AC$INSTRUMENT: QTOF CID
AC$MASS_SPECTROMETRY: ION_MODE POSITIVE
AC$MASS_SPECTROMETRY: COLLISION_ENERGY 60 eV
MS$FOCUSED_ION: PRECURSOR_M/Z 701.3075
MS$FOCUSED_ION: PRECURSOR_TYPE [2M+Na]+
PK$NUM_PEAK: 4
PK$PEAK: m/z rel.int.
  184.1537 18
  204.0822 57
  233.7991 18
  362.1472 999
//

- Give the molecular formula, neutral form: C19H21N3O3
- Structure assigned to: 2-[4-(3-methyl-1H-pyrazol-1-yl)benzoyl]-2-azabicyclo[2.2.2]octane-6-carboxylic acid
- Candidate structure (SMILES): Cc1ccn(-c2ccc(C(=O)N3CC4CCC3C(C(=O)O)C4)cc2)n1
